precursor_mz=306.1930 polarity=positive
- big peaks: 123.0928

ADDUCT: [M+H]+
FORMULA: C15H23N5O2
SMILES: Cc1noc(C2CCC(CNCc3c(C)nn(C)c3C)O2)n1
INSTRUMENT: Bruker timsTOF Pro 2
COLLISION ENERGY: stepped 20/40/60 eV
CCS: 170.3
